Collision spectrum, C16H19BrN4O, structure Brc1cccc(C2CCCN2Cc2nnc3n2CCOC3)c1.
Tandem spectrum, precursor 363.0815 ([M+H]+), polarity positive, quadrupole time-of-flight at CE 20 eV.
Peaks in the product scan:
+++ > 30 %: 238.0231 [C11H13BrN+],240.0261,363.0821 [C16H20BrN4O+]
++ 5–30 %: 240.0154
+ ≤ 5 %: 142.0782 [C11H10+],239.0159
